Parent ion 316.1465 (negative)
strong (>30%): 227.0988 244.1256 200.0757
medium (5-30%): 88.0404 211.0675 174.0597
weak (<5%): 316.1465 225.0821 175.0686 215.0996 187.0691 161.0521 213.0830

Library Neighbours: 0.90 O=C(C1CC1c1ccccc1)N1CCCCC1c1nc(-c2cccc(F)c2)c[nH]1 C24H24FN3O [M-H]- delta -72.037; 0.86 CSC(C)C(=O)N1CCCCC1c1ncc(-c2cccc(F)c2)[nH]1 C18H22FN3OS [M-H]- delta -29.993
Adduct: [M-H]-
Neutral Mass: 317.1540
Formula: C17H20FN3O2
Fragments: 244.1256 C14H15FN3-, 227.0988 C14H12FN2-, 211.0675 C13H8FN2-, 200.0757 C12H9FN2-, 88.0404 C3H6NO2-
Smiles: COCC(=O)N1CCCCC1c1nc(-c2cccc(F)c2)c[nH]1
Instrument: Bruker timsTOF Pro 2
Collision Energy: 40 eV
Ccs: 187.4
